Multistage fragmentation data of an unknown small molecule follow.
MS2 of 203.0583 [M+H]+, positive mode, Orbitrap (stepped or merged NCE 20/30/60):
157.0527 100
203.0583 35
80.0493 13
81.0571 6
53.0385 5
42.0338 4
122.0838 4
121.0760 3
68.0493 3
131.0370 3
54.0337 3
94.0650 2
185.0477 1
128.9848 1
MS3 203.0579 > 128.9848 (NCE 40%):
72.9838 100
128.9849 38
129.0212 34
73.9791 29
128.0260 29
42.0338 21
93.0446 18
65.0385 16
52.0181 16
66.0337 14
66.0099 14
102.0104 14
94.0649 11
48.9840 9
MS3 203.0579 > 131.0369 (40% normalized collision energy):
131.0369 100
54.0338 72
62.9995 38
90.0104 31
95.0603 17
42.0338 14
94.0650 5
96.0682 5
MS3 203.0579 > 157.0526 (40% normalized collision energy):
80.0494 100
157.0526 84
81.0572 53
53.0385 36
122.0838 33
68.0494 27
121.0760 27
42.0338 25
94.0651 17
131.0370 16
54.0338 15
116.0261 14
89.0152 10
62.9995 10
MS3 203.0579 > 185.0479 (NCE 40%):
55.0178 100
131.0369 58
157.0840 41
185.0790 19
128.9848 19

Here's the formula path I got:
C8H12ClN2O2+ -(C3H4O2)-> C5H8ClN2+
C8H12ClN2O2+ -(CH2O2)-> C7H10ClN2+
C8H12ClN2O2+ -(H2O)-> C8H10ClN2O+
FORMULA	C8H11ClN2O2
SMILES	Cc1nn(C(C)C(=O)O)c(C)c1Cl
NAME	2-(4-chloro-3,5-dimethyl-1H-pyrazol-1-yl)propanoic acid
